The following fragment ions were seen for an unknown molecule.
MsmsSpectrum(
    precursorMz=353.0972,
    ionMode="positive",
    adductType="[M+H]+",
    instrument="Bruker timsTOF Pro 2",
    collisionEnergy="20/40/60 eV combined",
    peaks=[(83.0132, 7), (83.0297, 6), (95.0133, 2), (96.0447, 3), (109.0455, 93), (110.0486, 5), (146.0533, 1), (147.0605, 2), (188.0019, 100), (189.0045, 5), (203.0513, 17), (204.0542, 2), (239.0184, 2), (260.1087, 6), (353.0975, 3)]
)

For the [M+H]+ case the neutral comes to 353.0972 - 1.0073 = 352.0899 Da.
Of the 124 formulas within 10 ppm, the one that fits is C16H17FN2O4S (+1.8 ppm, RDBE 9).
Peak-by-peak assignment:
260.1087 C15H15FNO2+, loss of CH3NO2S
203.0513 C12H8FO2+, loss of C4H10N2O2S
188.0019 C6H6NO4S+, loss of C10H12FN
109.0455 C7H6F+, loss of C9H12N2O4S; fluorobenzyl
96.0447 C5H6NO+, loss of C11H12FNO3S
Fragment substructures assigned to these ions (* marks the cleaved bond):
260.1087 *c1cc(C(=O)N(Cc2cccc(F)c2)C2CC2)co1
188.0019 *C(=O)c1coc(S(=O)(=O)NC)c1
109.0455 *Cc1cccc(F)c1
96.0447 *CN(C(*)=O)C1CC1
The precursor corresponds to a C16H17FN2O4S species with structure CNS(=O)(=O)c1cc(C(=O)N(Cc2cccc(F)c2)C2CC2)co1.
